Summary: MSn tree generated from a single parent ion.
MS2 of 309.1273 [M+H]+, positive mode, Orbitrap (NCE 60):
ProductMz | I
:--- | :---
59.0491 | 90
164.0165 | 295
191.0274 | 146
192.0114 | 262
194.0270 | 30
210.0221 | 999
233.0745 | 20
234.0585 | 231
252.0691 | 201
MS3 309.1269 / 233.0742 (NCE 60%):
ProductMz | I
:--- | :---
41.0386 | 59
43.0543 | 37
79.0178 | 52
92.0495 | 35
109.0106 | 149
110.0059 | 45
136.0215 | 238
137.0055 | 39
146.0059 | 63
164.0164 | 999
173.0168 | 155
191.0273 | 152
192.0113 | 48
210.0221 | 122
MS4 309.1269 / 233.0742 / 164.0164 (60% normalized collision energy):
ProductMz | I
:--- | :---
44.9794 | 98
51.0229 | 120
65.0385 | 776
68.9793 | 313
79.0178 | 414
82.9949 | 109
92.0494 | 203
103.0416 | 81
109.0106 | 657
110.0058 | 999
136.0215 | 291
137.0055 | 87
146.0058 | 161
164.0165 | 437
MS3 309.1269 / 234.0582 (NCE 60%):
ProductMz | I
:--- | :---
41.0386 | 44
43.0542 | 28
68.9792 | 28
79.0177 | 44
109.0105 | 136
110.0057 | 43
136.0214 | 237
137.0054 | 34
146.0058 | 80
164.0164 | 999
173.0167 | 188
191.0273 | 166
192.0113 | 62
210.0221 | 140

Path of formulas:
C15H21N2O3S+, minus C3H8O2 gives C12H13N2OS+, minus C4H7N gives C8H6NOS+
C15H21N2O3S+, minus C3H9NO gives C12H12NO2S+
- From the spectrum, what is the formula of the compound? C15H20N2O3S
- Annotated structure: CCCn1ccc2sc(C)c(C(=O)NCCOC)c2c1=O
- Identify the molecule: N-(2-METHOXYETHYL)-2-METHYL-4-OXO-5-PROPYL-4H,5H-THIENO[3,2-C]PYRIDINE-3-CARBOXAMIDE
